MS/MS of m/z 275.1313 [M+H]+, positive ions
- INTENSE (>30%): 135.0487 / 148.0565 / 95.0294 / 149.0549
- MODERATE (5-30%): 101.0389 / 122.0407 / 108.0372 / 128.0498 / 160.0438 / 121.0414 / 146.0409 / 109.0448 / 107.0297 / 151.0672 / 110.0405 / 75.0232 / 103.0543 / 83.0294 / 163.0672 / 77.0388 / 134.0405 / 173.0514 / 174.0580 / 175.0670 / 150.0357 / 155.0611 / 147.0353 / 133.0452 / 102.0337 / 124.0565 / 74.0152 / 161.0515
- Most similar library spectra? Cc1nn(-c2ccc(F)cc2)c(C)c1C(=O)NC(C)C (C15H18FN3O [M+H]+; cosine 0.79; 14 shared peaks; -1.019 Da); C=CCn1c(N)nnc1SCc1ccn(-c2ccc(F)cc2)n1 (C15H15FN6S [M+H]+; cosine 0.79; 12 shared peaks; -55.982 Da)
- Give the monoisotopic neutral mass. 274.1230
- Give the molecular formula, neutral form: C14H15FN4O
- What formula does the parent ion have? C14H16FN4O+
- What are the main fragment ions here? 160.0438 C9H5FN2+, 146.0409 C9H5FN+, 95.0294 C6H4F+
- Interpret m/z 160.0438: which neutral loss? C5H11N2O
- Substructure-indicative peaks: 109.0448 = fluorobenzyl; 77.0388 = phenyl
- Groups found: urea; benzene ring; pyrazole; aryl fluoride
- Give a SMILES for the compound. Cc1cc(NC(=O)NC2CC2)nn1-c1cccc(F)c1
- Which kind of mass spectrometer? Bruker timsTOF Pro 2
- CE: 60 eV
- Collision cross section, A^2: 164.7
